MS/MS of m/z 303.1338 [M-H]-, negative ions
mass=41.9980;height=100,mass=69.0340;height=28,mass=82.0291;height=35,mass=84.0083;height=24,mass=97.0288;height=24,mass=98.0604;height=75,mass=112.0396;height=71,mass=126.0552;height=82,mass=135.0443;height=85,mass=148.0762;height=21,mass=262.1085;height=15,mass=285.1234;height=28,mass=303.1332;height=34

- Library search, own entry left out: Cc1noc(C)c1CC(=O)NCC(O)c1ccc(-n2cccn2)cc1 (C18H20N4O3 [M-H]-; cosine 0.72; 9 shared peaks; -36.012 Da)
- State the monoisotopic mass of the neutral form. 304.1423
- Which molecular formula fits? C16H20N2O4
- Top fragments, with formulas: 135.0443 C8H7O2-; 126.0552 C6H8NO2-; 112.0396 C5H6NO2-; 98.0604 C5H8NO-; 41.9980 CNO-
- Rings/DBs: 8
- Detected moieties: amide, alcohol, furan
- Please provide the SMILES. Cc1noc(C)c1CC(=O)NCC1(O)CCCc2occc21
- Instrument: Orbitrap ID-X
- Energy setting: 30% (normalized)
